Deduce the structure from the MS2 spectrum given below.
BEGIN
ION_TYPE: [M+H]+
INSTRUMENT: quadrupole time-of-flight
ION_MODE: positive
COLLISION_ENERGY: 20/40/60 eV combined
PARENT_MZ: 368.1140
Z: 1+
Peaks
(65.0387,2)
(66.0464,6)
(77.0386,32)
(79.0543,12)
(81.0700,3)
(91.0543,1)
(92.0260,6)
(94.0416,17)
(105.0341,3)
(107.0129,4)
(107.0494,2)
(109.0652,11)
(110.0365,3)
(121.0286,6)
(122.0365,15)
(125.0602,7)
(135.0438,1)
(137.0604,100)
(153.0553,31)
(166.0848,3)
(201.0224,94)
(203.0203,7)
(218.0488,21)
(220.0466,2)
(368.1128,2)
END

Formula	C15H20F3NO4S
Smiles	COc1ccc(S(=O)(=O)NC2CCCC(C(F)(F)F)C2)cc1OC
